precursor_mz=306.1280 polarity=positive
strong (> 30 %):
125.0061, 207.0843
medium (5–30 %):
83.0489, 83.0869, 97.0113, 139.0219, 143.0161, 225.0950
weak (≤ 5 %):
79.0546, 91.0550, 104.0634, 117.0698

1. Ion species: [M+H]+
2. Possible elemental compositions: C15H19N3O2S (+3.0 ppm), C14H21ClFNO3 (+4.3 ppm), C13H21FNO4P (+4.9 ppm); 41 CHNOPSFCl formulas within 10 ppm
3. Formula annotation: C15H19N3O2S
4. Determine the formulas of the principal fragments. 207.0843 C12H15OS+, 139.0219 C7H7OS+, 125.0061 C6H5OS+
5. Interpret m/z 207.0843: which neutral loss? C3H5N3O
6. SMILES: O=S(=O)(Cc1c[nH]nn1)c1ccc(C2CCCCC2)cc1
7. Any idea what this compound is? 4-[(4-cyclohexylbenzenesulfonyl)methyl]-1H-1,2,3-triazole
8. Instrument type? Bruker timsTOF Pro 2
9. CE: 40 eV
10. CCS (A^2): 184.0
